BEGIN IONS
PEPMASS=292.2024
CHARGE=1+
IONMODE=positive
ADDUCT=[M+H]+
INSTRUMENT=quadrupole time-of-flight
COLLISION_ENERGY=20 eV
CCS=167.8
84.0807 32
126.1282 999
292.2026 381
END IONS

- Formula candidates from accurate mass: C16H25N3O2 (+1.5 ppm), C9H22FN9O (+6.8 ppm), C14H24F3N3 (+9.9 ppm); 8 CHNOPSFCl formulas within 10 ppm
- Candidate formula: C16H25N3O2
- Notable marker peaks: 84.0807 = tetrahydropyridinium (piperidine type)
- Groups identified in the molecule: amide; alcohol; tertiary amine; aniline nitrogen; benzene ring; piperidine
- Which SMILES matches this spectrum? CC(C)N1CCC(Nc2cccc(NC(=O)CO)c2)CC1
